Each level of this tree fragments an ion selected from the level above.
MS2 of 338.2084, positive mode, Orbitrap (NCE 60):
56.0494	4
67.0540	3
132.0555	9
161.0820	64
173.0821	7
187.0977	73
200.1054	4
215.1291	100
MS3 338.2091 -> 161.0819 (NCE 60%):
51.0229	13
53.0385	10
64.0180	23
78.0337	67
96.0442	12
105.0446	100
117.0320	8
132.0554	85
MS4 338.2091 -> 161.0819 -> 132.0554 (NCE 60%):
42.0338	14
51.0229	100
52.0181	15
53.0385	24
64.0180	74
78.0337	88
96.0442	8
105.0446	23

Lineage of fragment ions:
C18H24N7+ -(C10H15N3)-> C8H9N4+ -(CH3N)-> C7H6N3+
ADDUCT: [M+H]+
FORMULA: C18H23N7
SMILES: Cc1cnc(N(C)C2CCCN(c3ncnc4c3ccn4C)C2)nc1
